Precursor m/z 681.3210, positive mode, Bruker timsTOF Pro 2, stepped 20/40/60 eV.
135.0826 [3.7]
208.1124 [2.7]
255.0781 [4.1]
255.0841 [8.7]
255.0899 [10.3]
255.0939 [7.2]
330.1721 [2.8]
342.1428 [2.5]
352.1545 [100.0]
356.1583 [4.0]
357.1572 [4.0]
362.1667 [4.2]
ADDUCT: [2M+Na]+
FORMULA: C17H20FN5O
FRAGMENTS: 352.1545 C17H20FN5NaO+; 255.0899 C13H13FN2NaO+
SMILES: Cn1cnnc1CC1(O)CCCN(Cc2cc(F)ccc2C#N)C1
